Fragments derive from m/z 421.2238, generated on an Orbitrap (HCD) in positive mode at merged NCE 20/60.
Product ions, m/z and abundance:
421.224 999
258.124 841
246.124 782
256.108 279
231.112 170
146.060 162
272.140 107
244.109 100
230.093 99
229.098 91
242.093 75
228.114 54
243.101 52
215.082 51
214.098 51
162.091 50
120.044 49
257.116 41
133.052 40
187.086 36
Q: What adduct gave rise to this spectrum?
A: [M+H]+
Q: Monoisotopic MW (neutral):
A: 420.2161
Q: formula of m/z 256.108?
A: C14H14N3O2+
Q: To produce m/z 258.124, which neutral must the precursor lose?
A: C10H13NO
Q: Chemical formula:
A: C24H28N4O3
Q: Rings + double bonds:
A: 13
Q: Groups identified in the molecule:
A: methoxy, aniline nitrogen, benzene ring, piperazine, pyrimidine
Q: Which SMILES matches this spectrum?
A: COc1cc2nc(C3CC3)nc(N3CCN(c4ccccc4OC)CC3)c2cc1OC
